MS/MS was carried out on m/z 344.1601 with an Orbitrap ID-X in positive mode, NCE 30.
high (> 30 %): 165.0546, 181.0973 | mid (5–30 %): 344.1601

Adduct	[M+H]+
Formula	C18H21N3O4
Smiles	COc1ccc(C(=O)N2CC(Cn3nc(C)ccc3=O)C2)c(OC)c1
